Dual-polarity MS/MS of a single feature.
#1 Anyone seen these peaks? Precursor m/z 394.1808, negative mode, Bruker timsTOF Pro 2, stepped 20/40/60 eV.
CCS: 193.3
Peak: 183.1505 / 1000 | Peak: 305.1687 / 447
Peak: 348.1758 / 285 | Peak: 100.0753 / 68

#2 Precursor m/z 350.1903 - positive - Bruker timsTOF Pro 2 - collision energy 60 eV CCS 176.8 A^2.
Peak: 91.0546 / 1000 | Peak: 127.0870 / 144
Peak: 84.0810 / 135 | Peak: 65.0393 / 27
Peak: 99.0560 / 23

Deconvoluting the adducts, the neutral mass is 349.1826 from 394.1808 as [M+HCOO]-, 349.1830 from 350.1903 as [M+H]+.
So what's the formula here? C18H27N3O2S. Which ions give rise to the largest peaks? from the [M+HCOO]- precursor, 348.1758 C18H26N3O2S-, 305.1687 C17H25N2OS-, 183.1505 C10H19N2O-, 100.0753 C5H10NO-. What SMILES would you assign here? C(SC(C(=O)NC1CCN(C(N)=O)CC1)C(C)C)c1ccccc1.
